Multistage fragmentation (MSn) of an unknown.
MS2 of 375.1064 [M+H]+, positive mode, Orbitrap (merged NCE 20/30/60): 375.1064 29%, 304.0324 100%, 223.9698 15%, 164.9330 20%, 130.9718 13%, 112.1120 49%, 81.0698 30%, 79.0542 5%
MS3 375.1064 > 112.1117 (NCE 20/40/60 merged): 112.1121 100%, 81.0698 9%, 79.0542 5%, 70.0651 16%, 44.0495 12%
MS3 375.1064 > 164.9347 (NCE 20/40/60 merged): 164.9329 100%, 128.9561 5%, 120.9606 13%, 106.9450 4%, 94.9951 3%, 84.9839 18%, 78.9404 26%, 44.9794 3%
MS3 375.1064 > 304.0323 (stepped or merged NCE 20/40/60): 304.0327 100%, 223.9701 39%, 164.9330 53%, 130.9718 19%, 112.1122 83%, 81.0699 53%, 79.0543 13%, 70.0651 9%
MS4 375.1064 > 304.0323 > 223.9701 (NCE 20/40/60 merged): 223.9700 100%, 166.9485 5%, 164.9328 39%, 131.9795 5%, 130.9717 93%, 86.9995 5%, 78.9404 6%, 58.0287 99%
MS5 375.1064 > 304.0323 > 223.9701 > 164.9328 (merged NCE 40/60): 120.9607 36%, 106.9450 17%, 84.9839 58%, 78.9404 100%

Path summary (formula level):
C17H25Cl2N2OS+ -(C10H11Cl2NOS)-> C7H14N+
C17H25Cl2N2OS+ -(C4H9N)-> C13H16Cl2NOS+ -(C6H8)-> C7H8Cl2NOS+ -(C2H5NO)-> C5H3Cl2S+
Question: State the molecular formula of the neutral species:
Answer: C17H24Cl2N2OS
Question: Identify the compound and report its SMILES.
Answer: CN(C(=O)Cc1cc(Cl)sc1Cl)C1CCCCC1N1CCCC1
